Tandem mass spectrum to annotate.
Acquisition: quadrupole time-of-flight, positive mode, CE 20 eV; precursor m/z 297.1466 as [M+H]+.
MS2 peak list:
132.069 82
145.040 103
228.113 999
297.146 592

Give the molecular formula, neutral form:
C15H16N6O
Groups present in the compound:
amide; pyridine; pyrrolidine; imidazole
SMILES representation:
O=C(c1ccc2nccn2c1)N1CCCC1Cn1ccnn1
